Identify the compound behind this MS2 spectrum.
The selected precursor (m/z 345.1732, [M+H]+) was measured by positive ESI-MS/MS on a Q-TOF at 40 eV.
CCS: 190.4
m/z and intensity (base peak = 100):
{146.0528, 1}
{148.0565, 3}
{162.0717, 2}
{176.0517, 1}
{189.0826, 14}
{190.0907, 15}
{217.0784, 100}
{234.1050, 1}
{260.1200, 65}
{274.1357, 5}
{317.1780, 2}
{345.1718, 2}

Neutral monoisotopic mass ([M+H]+): 345.1732 - 1.0073 = 344.1659 Da
Considering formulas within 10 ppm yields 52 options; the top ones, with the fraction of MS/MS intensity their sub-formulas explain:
C9H23F2N8O2P +2.8 ppm, 100%
C12H29ClN4O3S +3.0 ppm, 99%
C18H21FN4O2 +3.1 ppm, 100%
C11H18F2N10O +7.6 ppm, 100%
Coverage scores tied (C18H21FN4O2, C11H18F2N10O); formula set to C18H21FN4O2 (+3.1 ppm, RDBE 10).
How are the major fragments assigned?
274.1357 C15H17FN3O+, loss of C3H5NO
260.1200 C14H15FN3O+, loss of C4H7NO
217.0784 C12H10FN2O+, loss of C6H12N2O
190.0907 C11H11FN2+, loss of C7H11N2O2
189.0826 C11H10FN2+, loss of C7H12N2O2
Pieces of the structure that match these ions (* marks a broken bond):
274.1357 *N(C(=O)c1ccc(-n2nc(C)cc2C)c(F)c1)C(*)(C)C
260.1200 *CCN(*)C(=O)c1ccc(-n2nc(C)cc2C)c(F)c1
217.0784 *C(=O)c1ccc(-n2nc(C)cc2C)c(F)c1
190.0907 *c1ccc(-n2nc(C)cc2C)c(F)c1
Correct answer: Cc1cc(C)n(-c2ccc(C(=O)N3CCNC(=O)C3(C)C)cc2F)n1 with formula C18H21FN4O2
